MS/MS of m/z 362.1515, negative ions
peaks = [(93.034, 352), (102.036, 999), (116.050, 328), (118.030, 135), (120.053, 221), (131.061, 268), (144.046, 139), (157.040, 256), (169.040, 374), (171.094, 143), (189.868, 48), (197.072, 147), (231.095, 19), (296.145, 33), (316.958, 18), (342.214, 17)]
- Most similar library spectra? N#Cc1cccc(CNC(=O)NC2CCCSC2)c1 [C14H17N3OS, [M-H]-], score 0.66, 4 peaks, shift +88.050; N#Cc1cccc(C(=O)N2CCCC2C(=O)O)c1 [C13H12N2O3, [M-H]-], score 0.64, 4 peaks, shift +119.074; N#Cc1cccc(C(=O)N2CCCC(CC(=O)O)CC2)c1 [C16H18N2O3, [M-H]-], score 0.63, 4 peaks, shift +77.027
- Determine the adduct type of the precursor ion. [M-H]-
- Anyone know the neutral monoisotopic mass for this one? 363.1583
- Write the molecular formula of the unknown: C21H21N3O3
- Putative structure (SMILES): N#Cc1ccc(CN(C(=O)CNC(=O)Cc2ccc(O)cc2)C2CC2)cc1
- Which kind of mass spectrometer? Bruker timsTOF Pro 2
- Which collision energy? 60 eV
- CCS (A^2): 190.1
